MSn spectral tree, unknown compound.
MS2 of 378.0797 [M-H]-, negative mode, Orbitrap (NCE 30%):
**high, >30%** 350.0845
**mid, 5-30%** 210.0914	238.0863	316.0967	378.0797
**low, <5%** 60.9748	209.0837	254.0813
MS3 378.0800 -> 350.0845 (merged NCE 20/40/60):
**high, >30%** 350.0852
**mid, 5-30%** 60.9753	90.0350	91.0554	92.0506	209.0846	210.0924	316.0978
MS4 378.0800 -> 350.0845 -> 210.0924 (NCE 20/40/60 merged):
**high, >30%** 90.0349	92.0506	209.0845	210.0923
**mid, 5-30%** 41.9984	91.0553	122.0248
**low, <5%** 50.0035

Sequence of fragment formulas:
C21H16NO4S- -(CO)-> C20H16NO3S- -(C6H4O2S)-> C14H12NO-
1. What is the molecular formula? C21H17NO4S
2. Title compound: 2-oxo-2-(2-thienyl)ethyl 3-[(4-methylbenzoyl)amino]benzoate
3. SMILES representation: Cc1ccc(C(=O)Nc2cccc(C(=O)OCC(=O)c3cccs3)c2)cc1
